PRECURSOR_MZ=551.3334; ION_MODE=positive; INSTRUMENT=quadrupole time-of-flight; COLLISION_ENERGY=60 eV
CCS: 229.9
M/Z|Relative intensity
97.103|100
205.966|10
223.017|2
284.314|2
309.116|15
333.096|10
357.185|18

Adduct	[2M+H]+
Neutral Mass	275.1634
Formula	C15H21N3O2
Fragments	97.103 C7H13+
Smiles	CCCc1nc(-c2noc(C3CCCC3(C)C)n2)co1
